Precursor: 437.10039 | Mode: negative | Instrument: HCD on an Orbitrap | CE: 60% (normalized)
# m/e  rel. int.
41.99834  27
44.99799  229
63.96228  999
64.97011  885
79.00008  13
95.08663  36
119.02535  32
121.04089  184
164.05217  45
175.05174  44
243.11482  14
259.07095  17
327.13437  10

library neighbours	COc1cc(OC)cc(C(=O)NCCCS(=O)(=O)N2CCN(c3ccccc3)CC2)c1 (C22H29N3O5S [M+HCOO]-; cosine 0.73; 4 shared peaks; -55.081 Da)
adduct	[M+HCOO]-
candidate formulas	C18H23ClF2O3S (-0.7 ppm), C16H19F3N2O4S (+1.1 ppm), C19H21FN2O2S2 (-1.7 ppm), C10H20F3N6O3PS (+3.7 ppm), C16H22F2N2O3S2 (-4.6 ppm); 90 CHNOPSFCl formulas within 5 ppm
formula	C16H19F3N2O4S
precursor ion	C17H20F3N2O6S-
fragments	175.05174 C9H7N2O2-, 121.04089 C6H5N2O-, 119.02535 C6H3N2O-, 95.08663 C7H11-, 64.97011 HO2S-, 63.96228 O2S-
diagnostic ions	41.99834 = cyanate
groups	amide; sulfone; pyridine; trifluoromethyl
smiles	O=C(NCc1ccc(OCC(F)(F)F)nc1)C1CC12CCS(=O)(=O)CC2
